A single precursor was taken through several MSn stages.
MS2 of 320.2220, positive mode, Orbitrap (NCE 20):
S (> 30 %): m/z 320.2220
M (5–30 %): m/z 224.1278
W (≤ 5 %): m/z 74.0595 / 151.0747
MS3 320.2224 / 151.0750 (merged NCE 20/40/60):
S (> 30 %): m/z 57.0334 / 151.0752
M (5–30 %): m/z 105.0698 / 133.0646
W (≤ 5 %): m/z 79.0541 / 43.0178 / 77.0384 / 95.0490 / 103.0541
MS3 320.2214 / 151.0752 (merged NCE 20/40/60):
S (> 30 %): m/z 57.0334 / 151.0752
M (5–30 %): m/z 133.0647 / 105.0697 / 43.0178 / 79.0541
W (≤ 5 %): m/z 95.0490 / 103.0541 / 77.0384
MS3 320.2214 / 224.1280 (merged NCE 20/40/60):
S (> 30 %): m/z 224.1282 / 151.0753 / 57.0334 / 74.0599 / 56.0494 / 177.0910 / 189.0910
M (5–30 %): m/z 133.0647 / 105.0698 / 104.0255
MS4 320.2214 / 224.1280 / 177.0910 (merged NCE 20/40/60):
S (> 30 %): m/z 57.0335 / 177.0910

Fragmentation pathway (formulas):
C19H30NO3+, minus C10H19NO gives C9H11O2+
C19H30NO3+, minus C10H19NO gives C9H11O2+
C19H30NO3+, minus C7H12 gives C12H18NO3+, minus CH5NO gives C11H13O2+
Question: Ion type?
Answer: [M+H]+
Question: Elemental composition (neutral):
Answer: C19H29NO3
Question: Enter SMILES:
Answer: c1cc(OCC(O)CNC2CCCCCC2)ccc1C(=O)CC
